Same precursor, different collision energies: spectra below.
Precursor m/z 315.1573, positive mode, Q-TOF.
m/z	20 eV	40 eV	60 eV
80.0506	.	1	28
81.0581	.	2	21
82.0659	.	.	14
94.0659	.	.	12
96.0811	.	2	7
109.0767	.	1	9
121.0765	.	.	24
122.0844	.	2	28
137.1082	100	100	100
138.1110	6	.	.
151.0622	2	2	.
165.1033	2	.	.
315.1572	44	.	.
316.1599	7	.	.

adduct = [M+H]+
fragments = 137.1082 C8H13N2+; 122.0844 C7H10N2+; 121.0765 C7H9N2+; 94.0659 C6H8N+; 80.0506 C5H6N+
formula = C15H18N6O2
smiles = COc1cnc(-c2noc(C(C)c3c(C)nn(C)c3C)n2)cn1
